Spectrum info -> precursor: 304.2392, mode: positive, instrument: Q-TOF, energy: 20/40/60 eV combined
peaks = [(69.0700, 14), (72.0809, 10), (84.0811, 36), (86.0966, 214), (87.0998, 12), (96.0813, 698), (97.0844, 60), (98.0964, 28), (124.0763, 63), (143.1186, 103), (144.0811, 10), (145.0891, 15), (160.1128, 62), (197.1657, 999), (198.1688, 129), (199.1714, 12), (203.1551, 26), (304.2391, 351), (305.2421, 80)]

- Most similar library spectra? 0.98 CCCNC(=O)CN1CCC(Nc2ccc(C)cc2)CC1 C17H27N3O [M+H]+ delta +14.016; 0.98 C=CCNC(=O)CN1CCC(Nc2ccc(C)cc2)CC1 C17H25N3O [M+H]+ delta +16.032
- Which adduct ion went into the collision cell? [M+H]+
- Formula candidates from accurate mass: C15H30FN3O2 (-0.9 ppm), C16H34NO2P (-2.6 ppm), C18H29N3O (+2.8 ppm), C17H34ClNO (-3.2 ppm), C15H33N3OS (-8.3 ppm); 6 CHNOPSFCl formulas within 10 ppm
- Which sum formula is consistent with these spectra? C18H29N3O
- Assign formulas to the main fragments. 197.1657 C11H21N2O+, 160.1128 C11H14N+, 143.1186 C7H15N2O+, 124.0763 C7H10NO+, 96.0813 C6H10N+, 86.0966 C5H12N+, 84.0811 C5H10N+
- Calculate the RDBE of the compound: 6
- Propose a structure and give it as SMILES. Cc1ccccc1NC1CCN(CC(=O)NCC(C)C)CC1
